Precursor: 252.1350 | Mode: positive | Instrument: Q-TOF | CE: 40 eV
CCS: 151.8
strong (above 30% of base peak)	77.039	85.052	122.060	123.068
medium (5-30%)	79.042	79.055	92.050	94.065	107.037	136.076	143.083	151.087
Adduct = [M+H]+
Fragments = 123.068 C7H9NO+, 122.060 C7H8NO+, 94.065 C6H8N+, 85.052 C4H7NO+, 77.039 C6H5+
Formula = C12H17N3O3
Name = 4-[(6-methoxypyridin-2-yl)methyl]morpholine-2-carboxamide
Smiles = COc1cccc(CN2CCOC(C(N)=O)C2)n1
